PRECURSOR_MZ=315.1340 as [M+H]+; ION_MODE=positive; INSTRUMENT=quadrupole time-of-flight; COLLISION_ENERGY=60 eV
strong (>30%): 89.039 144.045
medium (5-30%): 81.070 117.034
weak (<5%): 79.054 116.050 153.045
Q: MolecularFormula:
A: C17H18N2O4
Q: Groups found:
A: carboxylic acid; amide; benzene ring; pyridine
Q: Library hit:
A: (1R,3S)-3-(1-oxo-1,2-dihydroisoquinoline-3-amido)cyclohexane-1-carboxylic acid
Q: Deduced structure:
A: O=C(NC1CCCC(C(=O)O)C1)c1cc2ccccc2c(=O)[nH]1
